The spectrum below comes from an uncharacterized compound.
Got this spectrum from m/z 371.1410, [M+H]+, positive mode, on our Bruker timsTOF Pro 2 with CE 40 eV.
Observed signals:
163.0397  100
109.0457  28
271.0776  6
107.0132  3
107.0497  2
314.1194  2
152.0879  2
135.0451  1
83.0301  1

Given [M+H]+, one obtains M = 371.1410 - 1.0073 = 370.1337 Da.
Mass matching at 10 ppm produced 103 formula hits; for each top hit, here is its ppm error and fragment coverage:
C15H22F4N2O2S -0.2 ppm, 100%
C13H19FN8O2S +0.4 ppm, 100%
C17H20F2N2O5 -0.8 ppm, 100%
C20H19FN2O4 +2.3 ppm, 100%
C10H17F3N8O4 +3.3 ppm, 100%
The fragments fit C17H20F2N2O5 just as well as C20H19FN2O4, but the true formula is C20H19FN2O4 (+2.3 ppm, RDBE 12).
Breaking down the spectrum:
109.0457 C7H6F+, loss of C13H14N2O4; fluorobenzyl
107.0132 C6H3O2+, loss of C14H17FN2O2
Substructure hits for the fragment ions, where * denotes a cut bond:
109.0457 *Cc1cccc(F)c1
Conclusion: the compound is O=C1CN(C(=O)c2cccc3c2OCCO3)CCN1Cc1cccc(F)c1, formula C20H19FN2O4.
